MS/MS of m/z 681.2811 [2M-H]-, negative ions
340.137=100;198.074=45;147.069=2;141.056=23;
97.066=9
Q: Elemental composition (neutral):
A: C17H21F2NO4
Q: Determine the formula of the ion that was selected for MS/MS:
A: C34H41F4N2O8-
Q: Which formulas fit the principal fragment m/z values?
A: 340.137 C17H20F2NO4-, 198.074 C10H10F2NO-, 141.056 C7H9O3-
Q: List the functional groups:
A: carboxylic acid; amide; benzene ring
Q: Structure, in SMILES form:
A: CC(C)(CC(=O)O)CC(=O)N1CCCc2cc(OC(F)F)ccc21
Q: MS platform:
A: Bruker timsTOF Pro 2
Q: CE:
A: 20/40/60 eV combined
Q: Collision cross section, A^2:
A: 243.5
